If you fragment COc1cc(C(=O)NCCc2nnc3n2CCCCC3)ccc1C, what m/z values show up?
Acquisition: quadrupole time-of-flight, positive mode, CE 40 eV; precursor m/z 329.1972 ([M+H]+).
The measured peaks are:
91.0544 9 C7H7+
108.0562 3 C5H6N3+
109.0638 2 C7H9O+
121.0653 12 C8H9O+
122.0717 10 C6H8N3+
149.0603 56 C9H9O2+
164.1190 100 C9H14N3+
